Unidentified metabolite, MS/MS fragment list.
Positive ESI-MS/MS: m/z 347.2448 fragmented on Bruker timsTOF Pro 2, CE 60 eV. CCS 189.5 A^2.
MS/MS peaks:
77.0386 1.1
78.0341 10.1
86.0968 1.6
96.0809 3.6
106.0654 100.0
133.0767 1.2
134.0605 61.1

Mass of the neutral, [M+H]+ basis: 347.2448 - 1.0073 = 346.2375 Da
Formula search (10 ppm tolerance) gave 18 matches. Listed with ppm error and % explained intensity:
C12H30N10S -0.1 ppm, 99%
C19H30N4O2 +1.9 ppm, 100%
C15H26N10 +9.6 ppm, 100%
C24H30N2 -9.7 ppm, 66%
Fragments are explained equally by C19H30N4O2 and C15H26N10; identified formula C19H30N4O2 (+1.9 ppm, RDBE 7).
Taking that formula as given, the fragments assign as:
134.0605 C8H8NO+, loss of C11H23N3O
106.0654 C7H8N+, loss of C12H23N3O2
96.0809 C6H10N+, loss of C13H21N3O2
78.0341 C5H4N+, loss of C14H27N3O2
The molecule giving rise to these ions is CCN(CC)C(=O)CN1CCC(NC(=O)CCc2ccccn2)CC1 (C19H30N4O2).
